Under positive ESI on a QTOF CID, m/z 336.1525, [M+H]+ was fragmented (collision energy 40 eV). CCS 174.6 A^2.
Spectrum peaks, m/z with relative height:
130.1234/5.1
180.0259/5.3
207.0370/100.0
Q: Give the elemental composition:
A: C17H19F2N3O2
Q: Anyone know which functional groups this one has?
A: amide, benzene ring, pyrrolidine, pyrazole, aryl fluoride
Q: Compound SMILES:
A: CC(C)OC1CCN(C(=O)c2c[nH]nc2-c2c(F)cccc2F)C1
Q: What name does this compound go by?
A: 3-(2,6-difluorophenyl)-4-[(3R)-3-(propan-2-yloxy)pyrrolidine-1-carbonyl]-1H-pyrazole
